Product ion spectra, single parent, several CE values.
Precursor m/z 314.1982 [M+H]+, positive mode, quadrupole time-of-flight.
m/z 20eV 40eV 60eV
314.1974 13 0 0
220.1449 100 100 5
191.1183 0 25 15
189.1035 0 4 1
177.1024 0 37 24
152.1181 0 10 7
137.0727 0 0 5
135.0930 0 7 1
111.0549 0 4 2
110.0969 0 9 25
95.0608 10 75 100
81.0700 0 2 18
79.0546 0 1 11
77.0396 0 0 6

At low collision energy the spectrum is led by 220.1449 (C12H18N3O+); at high energy, 95.0608 (C5H7N2+) takes over.
1. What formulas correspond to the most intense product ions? 220.1449 C12H18N3O+, 191.1183 C11H15N2O+, 177.1024 C10H13N2O+, 152.1181 C8H14N3+, 110.0969 C7H12N+, 95.0608 C5H7N2+, 81.0700 C6H9+, 79.0546 C6H7+
2. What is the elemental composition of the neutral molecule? C17H23N5O
3. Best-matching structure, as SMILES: Cc1n[nH]cc1CN1CC2CCCC2(c2nnc(C3CC3)o2)C1
